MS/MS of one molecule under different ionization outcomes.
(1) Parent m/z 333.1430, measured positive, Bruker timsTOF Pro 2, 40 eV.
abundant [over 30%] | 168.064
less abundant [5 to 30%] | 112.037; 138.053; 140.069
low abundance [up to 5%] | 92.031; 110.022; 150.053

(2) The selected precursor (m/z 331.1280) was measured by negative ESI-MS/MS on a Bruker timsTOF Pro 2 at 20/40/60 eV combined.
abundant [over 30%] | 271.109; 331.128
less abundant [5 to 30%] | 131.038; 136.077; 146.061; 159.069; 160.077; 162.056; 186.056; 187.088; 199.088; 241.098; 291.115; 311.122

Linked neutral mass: 332.1357 from 333.1430 as [M+H]+, 332.1353 from 331.1280 as [M-H]-
Q: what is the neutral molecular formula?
C15H19F3N2O3
Key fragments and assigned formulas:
from the [M+H]+ precursor, 168.064 C6H9F3NO+, 150.053 C6H7F3N+, 140.069 C5H9F3N+, 138.053 C5H7F3N+, 112.037 C3H5F3N+
Structural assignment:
CCc1ccc(O)c(NC(=O)C2COCCN2CC(F)(F)F)c1
